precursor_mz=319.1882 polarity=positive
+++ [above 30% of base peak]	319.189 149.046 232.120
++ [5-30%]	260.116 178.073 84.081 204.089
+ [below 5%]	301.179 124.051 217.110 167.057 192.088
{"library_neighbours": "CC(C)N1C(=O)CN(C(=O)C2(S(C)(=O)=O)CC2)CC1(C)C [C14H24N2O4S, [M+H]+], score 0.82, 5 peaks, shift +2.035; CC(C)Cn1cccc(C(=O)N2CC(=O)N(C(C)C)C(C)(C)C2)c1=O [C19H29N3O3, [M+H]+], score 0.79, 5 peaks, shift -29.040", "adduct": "[M+H]+", "formula": "C15H22N6O2", "fragments": "260.116 C12H14N5O2+; 232.120 C11H14N5O+; 149.046 C6H5N4O+", "diagnostic_ions": "84.081 = tetrahydropyridinium (piperidine type)", "smiles": "CCCNC(=O)C1CCCN(c2nc3c(cnn3C)c(=O)[nH]2)C1", "instrument": "Bruker timsTOF Pro 2", "collision_energy": "20/40/60 eV combined", "ccs": "174.9"}
